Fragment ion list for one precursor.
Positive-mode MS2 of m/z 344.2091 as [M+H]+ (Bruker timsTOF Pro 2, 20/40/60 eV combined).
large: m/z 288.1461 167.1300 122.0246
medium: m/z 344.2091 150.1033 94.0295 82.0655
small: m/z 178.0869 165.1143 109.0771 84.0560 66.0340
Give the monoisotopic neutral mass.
343.2008
Annotated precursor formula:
C18H26N5O2+
Major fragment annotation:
288.1461 C14H18N5O2+; 167.1300 C8H15N4+; 122.0246 C6H4NO2+
Losses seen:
C4H8 (butene) to 288.1461
Which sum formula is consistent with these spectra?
C18H25N5O2
Ring/double-bond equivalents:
9
Proposed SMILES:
CC(C)COc1ncccc1C(=O)N1CCC(c2nncn2C)CC1
